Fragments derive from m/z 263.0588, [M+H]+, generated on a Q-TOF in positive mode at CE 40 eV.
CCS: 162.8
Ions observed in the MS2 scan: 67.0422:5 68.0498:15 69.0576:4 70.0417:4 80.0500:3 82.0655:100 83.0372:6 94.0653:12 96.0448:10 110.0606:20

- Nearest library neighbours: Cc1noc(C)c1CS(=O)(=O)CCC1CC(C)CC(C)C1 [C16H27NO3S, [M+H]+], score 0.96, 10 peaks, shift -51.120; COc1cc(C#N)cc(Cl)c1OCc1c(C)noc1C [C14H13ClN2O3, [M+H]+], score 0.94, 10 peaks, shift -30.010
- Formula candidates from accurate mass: C13H11ClN2O2 (+2.4 ppm), C9H4F2N8 (-4.5 ppm), C8H11FN4O3S (-7.9 ppm), C9H15N2O3PS (-9.8 ppm); 37 CHNOPSFCl formulas within 10 ppm
- Which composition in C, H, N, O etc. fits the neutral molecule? C13H11ClN2O2
- Inferred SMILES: Cc1noc(C)c1COc1ccc(C#N)cc1Cl
- Known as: 3-chloro-4-[(3,5-dimethyl-1,2-oxazol-4-yl)methoxy]benzonitrile
